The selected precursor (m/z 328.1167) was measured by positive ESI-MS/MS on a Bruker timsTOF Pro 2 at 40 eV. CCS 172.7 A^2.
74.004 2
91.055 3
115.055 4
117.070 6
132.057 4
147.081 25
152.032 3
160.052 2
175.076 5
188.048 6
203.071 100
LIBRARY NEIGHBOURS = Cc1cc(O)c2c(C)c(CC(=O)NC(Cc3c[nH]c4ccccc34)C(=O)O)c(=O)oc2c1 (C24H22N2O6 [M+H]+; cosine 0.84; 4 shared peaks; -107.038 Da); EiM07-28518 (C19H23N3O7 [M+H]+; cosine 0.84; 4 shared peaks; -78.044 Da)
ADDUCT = [M+H]+
NEUTRAL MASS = 327.1082
CANDIDATE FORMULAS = C16H16F3NO3 (+3.7 ppm), C13H21Cl2F2N3 (+4.2 ppm), C16H22FNOS2 (-10.0 ppm); 53 CHNOPSFCl formulas within 10 ppm
FORMULA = C16H16F3NO3
RDBE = 8
SMILES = N1(C(=O)c2oc3c(OC)cc(C)cc3c2C)CC(C(F)(F)F)C1
NAME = 1-(7-methoxy-3,5-dimethyl-1-benzofuran-2-carbonyl)-3-(trifluoromethyl)azetidine
